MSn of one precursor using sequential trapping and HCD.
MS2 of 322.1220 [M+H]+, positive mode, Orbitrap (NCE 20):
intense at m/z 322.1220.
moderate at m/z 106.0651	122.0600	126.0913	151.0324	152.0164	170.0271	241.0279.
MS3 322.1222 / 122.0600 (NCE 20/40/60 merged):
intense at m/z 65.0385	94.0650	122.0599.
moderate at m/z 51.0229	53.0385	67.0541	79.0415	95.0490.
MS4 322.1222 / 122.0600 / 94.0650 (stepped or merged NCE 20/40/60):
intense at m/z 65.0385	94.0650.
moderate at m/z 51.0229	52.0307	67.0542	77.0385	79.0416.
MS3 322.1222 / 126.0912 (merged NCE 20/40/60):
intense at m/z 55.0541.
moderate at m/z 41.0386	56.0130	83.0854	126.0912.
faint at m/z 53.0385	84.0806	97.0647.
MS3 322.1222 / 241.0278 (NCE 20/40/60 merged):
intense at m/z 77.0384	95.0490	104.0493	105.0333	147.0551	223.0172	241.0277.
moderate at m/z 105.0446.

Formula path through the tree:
C15H20N3O3S+, minus C8H12N2O2S gives C7H8NO+, minus CO gives C6H8N+
C15H20N3O3S+, minus C8H8N2O2S gives C7H12NO+
Formula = C15H19N3O3S
Smiles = CC1CCN(C(=O)C2=NN(C)c3ccccc3S2(=O)=O)CC1
